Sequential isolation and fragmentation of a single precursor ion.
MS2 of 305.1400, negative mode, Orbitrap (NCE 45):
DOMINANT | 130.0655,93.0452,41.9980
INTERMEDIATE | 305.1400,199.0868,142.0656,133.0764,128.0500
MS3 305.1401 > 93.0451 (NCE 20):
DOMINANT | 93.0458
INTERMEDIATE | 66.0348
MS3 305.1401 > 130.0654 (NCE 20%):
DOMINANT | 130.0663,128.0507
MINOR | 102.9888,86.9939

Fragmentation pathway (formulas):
C18H17N4O- -(C13H12N2O)-> C5H5N2-
C18H17N4O- -(C9H9N3O)-> C9H8N-
Ion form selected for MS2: [M-H]-. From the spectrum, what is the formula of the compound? C18H18N4O. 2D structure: O=C(Cc1c[nH]c2ccccc12)NC1CN(c2ccccn2)C1. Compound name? 2-(1H-indol-3-yl)-N-[1-(pyridin-2-yl)azetidin-3-yl]acetamide.
